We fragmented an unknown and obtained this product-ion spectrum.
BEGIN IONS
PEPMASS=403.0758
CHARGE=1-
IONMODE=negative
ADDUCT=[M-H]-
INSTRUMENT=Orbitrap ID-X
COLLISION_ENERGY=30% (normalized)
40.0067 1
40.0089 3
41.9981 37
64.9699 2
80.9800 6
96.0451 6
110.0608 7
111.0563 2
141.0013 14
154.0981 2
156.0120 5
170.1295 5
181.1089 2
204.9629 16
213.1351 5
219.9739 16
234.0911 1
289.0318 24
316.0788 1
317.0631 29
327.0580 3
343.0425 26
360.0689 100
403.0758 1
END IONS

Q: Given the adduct [M-H]-, what is the neutral mass? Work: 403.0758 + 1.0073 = 404.0831 Da.
Of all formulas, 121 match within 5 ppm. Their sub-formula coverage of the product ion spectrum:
C13H18FN6O4PS -0.3 ppm, 99%
C14H17F5N2O4S +0.4 ppm, 95%
C11H21FN4O7S2 -1.2 ppm, 99%
C14H20N4O6S2 +1.6 ppm, 99%
Coverage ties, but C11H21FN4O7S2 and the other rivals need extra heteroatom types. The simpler C14H20N4O6S2 is right (+1.6 ppm; RDBE 7).
Main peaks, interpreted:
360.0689 C13H18N3O5S2-, loss of isocyanic acid (CHNO)
343.0425 C13H15N2O5S2-, loss of CH4N2O
317.0631 C12H17N2O4S2-, loss of C2H2N2O2
289.0318 C10H13N2O4S2-, loss of C4H6N2O2
219.9739 C6H6NO4S2-, loss of C8H13N3O2
204.9629 C6H5O4S2-, loss of C8H14N4O2
41.9981 CNO-, loss of C13H19N3O5S2; cyanate
Explained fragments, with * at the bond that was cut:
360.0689 *NC(=O)C(C)N1CCN(S(=O)(=O)c2cc(C(=O)OC)cs2)CC1
343.0425 *C(=O)C(C)N1CCN(S(=O)(=O)c2cc(C(=O)OC)cs2)CC1
317.0631 *C(C)N1CCN(S(=O)(=O)c2cc(C(=O)OC)cs2)CC1
289.0318 *N1CCN(S(=O)(=O)c2cc(C(=O)OC)cs2)CC1
We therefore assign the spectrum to COC(=O)c1csc(S(=O)(=O)N2CCN(C(C)C(=O)NC(N)=O)CC2)c1, a compound of formula C14H20N4O6S2.
